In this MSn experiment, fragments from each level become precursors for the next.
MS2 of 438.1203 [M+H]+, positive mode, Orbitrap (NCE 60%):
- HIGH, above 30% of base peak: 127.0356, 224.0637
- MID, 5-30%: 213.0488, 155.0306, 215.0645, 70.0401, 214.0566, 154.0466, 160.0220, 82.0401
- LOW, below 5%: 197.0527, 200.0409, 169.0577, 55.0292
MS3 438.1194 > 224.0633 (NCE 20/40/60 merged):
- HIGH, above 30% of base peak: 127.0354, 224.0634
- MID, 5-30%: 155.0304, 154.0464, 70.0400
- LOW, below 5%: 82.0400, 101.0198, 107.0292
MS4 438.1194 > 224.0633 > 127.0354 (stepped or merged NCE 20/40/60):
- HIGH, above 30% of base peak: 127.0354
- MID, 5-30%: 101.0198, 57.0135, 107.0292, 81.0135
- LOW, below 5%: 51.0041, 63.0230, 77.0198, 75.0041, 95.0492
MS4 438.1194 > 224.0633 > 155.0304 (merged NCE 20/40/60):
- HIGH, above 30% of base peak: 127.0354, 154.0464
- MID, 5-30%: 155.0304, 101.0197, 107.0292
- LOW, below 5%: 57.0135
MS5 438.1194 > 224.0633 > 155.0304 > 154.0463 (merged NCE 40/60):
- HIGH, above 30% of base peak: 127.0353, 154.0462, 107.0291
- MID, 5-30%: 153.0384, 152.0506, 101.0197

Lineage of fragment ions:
C22H18F2N5OS+ -(C12H10N2S)-> C10H8F2N3O+ -(C3H3N3O)-> C7H5F2+
C22H18F2N5OS+ -(C12H10N2S)-> C10H8F2N3O+ -(C2H3N3)-> C8H5F2O+
{"formula": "C22H17F2N5OS", "smiles": "CC(c1nc(-c2ccc(C#N)cc2)cs1)C(O)(Cn1cncn1)c1ccc(F)cc1F", "name": "Ravuconazole"}
